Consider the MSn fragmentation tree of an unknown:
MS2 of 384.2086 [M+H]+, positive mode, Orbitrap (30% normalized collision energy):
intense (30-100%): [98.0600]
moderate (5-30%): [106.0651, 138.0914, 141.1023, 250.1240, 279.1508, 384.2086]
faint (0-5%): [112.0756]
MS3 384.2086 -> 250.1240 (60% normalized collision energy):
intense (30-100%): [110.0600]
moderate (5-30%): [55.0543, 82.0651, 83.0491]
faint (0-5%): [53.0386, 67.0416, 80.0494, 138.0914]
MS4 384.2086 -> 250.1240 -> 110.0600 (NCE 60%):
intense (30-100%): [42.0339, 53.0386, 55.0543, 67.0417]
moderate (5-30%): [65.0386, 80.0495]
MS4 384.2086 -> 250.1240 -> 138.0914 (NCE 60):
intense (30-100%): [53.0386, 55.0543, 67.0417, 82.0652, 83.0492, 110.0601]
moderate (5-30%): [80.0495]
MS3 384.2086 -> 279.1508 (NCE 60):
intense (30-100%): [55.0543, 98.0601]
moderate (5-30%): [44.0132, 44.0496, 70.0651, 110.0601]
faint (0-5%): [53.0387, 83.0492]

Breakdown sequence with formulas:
C22H27FN3O2+ -(C8H10N2)-> C14H17FNO2+ -(C8H9FO)-> C6H8NO+
C22H27FN3O2+ -(C8H10N2)-> C14H17FNO2+ -(C6H5FO)-> C8H12NO+
C22H27FN3O2+ -(C7H7N)-> C15H20FN2O2+
FORMULA: C22H26FN3O2
SMILES: N1(CCCOc2ccc(F)cc2)CCC2(CC1)C(=O)NCN2c1ccccc1
NAME: Spiramide
